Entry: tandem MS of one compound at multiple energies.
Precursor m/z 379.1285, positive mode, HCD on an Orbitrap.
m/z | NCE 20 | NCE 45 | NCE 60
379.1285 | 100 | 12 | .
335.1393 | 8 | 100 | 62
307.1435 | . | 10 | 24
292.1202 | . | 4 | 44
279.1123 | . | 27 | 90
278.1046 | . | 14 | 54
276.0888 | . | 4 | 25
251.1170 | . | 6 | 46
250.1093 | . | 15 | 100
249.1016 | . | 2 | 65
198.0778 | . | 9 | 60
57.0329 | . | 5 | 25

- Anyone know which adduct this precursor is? [M+H]+
- Composition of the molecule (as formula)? C21H18N2O5
- Anyone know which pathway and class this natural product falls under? Alkaloids; Tryptophan alkaloids; Pyrroloquinoline alkaloids
- Write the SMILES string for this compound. CCC1(O)C(=O)OCc2c1cc1n(c2=O)Cc2cc3cc(OC)ccc3nc2-1
- Identify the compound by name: 10-Methoxycamptothecin
- Reported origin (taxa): Nicotiana tabacum, Camptotheca acuminata
